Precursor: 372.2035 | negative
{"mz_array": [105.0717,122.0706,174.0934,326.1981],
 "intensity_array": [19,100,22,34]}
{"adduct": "[M+HCOO]-", "formula": "C18H25N5O", "smiles": "c1c(C)cc(C)cc1C(C)NC(=O)NCc1nnc2n1CCCC2", "instrument": "Bruker timsTOF Pro 2", "collision_energy": "40 eV", "ccs": "191.4"}
